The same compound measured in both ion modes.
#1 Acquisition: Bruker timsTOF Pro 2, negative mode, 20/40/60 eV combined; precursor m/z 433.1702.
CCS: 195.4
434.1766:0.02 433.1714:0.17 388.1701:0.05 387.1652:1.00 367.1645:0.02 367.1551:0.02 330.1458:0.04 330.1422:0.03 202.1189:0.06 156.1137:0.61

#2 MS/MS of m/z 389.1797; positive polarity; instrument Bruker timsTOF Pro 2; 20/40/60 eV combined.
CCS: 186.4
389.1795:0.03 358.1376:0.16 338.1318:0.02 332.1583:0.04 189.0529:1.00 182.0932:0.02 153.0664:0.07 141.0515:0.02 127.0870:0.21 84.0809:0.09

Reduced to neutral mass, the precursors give 388.1720 from 433.1702 as [M+HCOO]-, 388.1724 from 389.1797 as [M+H]+.
Composition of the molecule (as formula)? C17H23F3N4O3
Identify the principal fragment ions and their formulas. from the [M+H]+ precursor, 358.1376 C16H19F3N3O3+; 189.0529 C9H8F3O+; 153.0664 C7H9N2O2+; 127.0870 C6H11N2O+; 84.0809 C5H10N+
Identify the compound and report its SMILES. CNC(=O)NC1CCN(C(=O)NCc2ccc(OC)cc2C(F)(F)F)CC1
